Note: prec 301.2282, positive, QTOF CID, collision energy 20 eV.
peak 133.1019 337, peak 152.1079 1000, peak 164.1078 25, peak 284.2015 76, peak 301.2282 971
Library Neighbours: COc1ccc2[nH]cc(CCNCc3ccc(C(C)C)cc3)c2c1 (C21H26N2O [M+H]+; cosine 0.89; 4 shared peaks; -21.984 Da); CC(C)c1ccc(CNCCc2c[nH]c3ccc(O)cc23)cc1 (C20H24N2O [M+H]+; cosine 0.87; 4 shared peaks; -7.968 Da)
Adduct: [M+H]+
Formula: C19H28N2O
Precursor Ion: C19H29N2O+
Fragments: 284.2015 C19H26NO+, 152.1079 C9H14NO+, 133.1019 C10H13+
Neutral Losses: H3N (ammonia) to 284.2015
Rdbe: 7
Smiles: Cc1cc(C)c(CNC(=O)CC2CC3CCC(C2)N3)c(C)c1
Name: 2-{8-azabicyclo[3.2.1]octan-3-yl}-N-[(2,4,6-trimethylphenyl)methyl]acetamide
